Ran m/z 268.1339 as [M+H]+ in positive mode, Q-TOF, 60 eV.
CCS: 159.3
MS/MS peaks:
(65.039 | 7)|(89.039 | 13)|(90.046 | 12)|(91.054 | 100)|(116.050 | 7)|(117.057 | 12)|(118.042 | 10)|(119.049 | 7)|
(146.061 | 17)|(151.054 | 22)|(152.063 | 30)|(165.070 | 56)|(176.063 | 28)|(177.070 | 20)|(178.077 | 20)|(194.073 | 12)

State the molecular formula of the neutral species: C17H17NO2. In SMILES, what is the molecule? O=C(c1ccccc1Cc1ccccc1)N1CC(O)C1. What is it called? 1-(2-benzylbenzoyl)azetidin-3-ol.
